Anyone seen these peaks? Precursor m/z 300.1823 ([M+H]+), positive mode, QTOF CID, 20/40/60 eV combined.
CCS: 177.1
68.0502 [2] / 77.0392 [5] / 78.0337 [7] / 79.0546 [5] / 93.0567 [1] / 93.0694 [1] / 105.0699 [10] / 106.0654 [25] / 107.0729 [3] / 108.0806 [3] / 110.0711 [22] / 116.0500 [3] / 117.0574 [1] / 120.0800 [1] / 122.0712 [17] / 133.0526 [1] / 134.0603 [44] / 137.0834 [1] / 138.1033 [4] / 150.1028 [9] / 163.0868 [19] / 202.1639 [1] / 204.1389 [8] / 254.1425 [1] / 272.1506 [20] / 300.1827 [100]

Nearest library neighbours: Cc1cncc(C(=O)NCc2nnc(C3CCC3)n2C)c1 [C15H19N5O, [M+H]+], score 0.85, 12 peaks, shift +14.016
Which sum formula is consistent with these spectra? C16H21N5O
Structural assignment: CCc1cnccc1C(=O)NCc1nnc(C2CCC2)n1C
